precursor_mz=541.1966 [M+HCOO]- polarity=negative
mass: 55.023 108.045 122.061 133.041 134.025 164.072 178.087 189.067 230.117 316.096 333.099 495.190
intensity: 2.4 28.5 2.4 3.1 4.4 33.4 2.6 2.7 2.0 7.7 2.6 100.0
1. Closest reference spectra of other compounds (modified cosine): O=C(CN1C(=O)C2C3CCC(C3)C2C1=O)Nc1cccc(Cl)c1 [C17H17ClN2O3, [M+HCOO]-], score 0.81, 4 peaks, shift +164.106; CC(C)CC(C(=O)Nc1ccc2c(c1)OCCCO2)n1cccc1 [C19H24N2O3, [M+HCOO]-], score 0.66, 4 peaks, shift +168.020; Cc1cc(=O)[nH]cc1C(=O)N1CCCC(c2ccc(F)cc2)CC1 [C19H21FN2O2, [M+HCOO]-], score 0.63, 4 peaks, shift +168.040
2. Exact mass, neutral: 496.1990
3. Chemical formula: C25H29ClN6O3
4. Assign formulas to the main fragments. 495.190 C25H28ClN6O3-; 164.072 C9H10NO2-; 108.045 C6H6NO-
5. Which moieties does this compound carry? amide; methoxy; tertiary amine; aniline nitrogen; benzene ring; piperazine; pyrimidine
6. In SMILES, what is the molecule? CCC(=O)Nc1cccc(Oc2nc(Nc3ccc(N4CCN(C)CC4)cc3OC)ncc2Cl)c1
7. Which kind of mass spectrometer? Orbitrap ID-X
8. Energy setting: stepped or merged NCE 15/20/60
